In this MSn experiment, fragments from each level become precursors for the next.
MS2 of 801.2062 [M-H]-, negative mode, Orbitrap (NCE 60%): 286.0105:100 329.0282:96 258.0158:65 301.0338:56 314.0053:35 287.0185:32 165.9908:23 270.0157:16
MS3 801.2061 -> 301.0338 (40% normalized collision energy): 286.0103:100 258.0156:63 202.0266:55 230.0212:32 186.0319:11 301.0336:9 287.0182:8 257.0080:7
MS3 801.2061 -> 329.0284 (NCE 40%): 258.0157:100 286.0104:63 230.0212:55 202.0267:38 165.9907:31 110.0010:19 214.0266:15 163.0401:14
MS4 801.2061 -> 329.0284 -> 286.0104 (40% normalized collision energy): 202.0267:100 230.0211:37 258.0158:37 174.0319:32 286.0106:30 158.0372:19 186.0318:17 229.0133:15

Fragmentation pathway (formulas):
C34H41O22- -(C19H32O15)-> C15H9O7-
C34H41O22- -(C18H32O14)-> C16H9O8- -(C2H3O)-> C14H6O7-
Best-fit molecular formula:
C34H42O22
Name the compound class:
Flavonoid glycosides
What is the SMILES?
COc1cc(-c2oc3cc(O)c(OC)c(O)c3c(=O)c2OC2OC(COC3OC(CO)C(O)C(O)C3O)C(O)C(O)C2OC2OCC(O)(CO)C2O)ccc1O
What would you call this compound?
3-O-[b-D-Apiofuranosyl-(1-2)-[b-D-glucopyranosyl-(
